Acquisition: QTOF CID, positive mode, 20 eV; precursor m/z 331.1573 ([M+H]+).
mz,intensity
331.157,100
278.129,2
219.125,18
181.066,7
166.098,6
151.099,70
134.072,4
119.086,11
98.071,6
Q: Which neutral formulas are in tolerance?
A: C17H19FN4O2 (+2.5 ppm), C18H28Cl2O (-5.1 ppm), C12H19F5N4O (+6.4 ppm), C14H20F6N2 (-9.2 ppm), C22H19FN2 (-9.7 ppm); 52 CHNOPSFCl formulas within 10 ppm
Q: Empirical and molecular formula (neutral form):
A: C17H19FN4O2
Q: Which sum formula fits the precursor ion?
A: C17H20FN4O2+
Q: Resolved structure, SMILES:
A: Cc1cc(NC(=O)CCCOc2ccccc2F)n(CCC#N)n1
